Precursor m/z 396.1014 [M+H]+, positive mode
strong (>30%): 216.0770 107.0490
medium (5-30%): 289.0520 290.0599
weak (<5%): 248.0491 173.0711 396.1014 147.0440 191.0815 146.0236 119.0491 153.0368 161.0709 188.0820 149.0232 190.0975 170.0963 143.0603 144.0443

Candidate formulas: C20H17N3O4S (+0.4 ppm), C9H17ClF3N7O5 (+2.4 ppm), C10H23FN3O8PS (+3.5 ppm), C13H14FN9O3S (+4.3 ppm), C17H16ClF2N5O2 (-4.9 ppm); 89 CHNOPSFCl formulas within 5 ppm
Top-ranked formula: C20H17N3O4S
Label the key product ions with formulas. 173.0711 C10H9N2O+; 147.0440 C9H7O2+; 107.0490 C7H7O+
Instrument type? Orbitrap ID-X
Energy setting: 45% (normalized)
